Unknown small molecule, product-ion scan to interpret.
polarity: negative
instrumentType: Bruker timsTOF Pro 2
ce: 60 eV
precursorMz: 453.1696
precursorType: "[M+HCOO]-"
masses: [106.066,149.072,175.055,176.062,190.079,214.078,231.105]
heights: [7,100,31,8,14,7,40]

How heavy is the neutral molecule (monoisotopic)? 408.1710. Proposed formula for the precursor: C22H22FN6O4-. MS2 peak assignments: 231.105 C12H12FN4-, 190.079 C10H9FN3-, 176.062 C9H7FN3-, 149.072 C8H9N2O-, 106.066 C7H8N-. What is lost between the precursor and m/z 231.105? C10H10N2O4. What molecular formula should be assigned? C21H21FN6O2. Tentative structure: Cc1ccc(NC(=O)NC2CCc3nnc(-c4ccc(F)cc4)n3C2)cc1C(N)=O.
